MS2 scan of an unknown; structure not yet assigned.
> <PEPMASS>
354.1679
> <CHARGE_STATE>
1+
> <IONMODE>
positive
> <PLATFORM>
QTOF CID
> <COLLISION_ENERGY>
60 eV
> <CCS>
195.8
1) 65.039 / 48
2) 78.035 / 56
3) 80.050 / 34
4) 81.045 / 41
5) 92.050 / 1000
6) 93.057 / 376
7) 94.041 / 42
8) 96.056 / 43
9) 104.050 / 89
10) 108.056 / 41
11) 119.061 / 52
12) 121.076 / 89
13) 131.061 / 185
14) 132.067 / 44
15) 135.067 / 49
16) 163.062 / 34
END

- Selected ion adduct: [M+H]+
- Give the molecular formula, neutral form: C17H19N7O2
- Name: N-{1-[(oxolan-2-yl)methyl]-1H-pyrazol-4-yl}-1-[(pyridin-2-yl)methyl]-1H-1,2,3-triazole-4-carboxamide
- Annotated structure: O=C(Nc1cnn(CC2CCCO2)c1)c1cn(Cc2ccccn2)nn1
